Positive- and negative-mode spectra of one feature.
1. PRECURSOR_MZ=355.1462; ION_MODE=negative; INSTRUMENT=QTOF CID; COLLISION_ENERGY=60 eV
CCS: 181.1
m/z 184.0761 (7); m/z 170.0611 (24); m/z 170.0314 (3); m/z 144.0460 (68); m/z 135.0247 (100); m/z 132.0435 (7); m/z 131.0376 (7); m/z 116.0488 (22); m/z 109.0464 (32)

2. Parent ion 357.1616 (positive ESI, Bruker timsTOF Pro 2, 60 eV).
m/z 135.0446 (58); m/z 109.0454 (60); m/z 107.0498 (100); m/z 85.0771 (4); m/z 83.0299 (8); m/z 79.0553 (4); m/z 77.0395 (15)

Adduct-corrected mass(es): 356.1535 from 355.1462 as [M-H]-; 356.1543 from 357.1616 as [M+H]+.
Predicted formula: C20H21FN2O3
Annotated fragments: from the [M-H]- precursor, 170.0611 C11H8NO-; 144.0460 C9H6NO-; 135.0247 C8H4FO-; 131.0376 C8H5NO-; 109.0464 C7H6F-
Inferred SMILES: O=C(O)c1ccc(CN2CCN(C(=O)Cc3ccccc3F)CC2)cc1
